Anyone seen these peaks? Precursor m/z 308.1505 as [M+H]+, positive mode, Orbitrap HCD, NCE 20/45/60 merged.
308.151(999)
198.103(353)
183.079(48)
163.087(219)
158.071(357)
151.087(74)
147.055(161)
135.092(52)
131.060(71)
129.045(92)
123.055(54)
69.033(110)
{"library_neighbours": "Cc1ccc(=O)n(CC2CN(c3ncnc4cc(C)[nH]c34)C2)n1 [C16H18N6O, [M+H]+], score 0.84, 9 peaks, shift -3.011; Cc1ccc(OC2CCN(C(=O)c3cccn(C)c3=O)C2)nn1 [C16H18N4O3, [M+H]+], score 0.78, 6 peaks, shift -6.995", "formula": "C17H17N5O", "fragments": "198.103 C12H12N3+, 163.087 C9H11N2O+, 158.071 C9H8N3+, 151.087 C8H11N2O+, 147.055 C8H7N2O+, 131.060 C8H7N2+, 129.045 C8H5N2+, 123.055 C6H7N2O+", "smiles": "Cc1ccc(=O)n(CC2CN(c3cnc4ccccc4n3)C2)n1"}
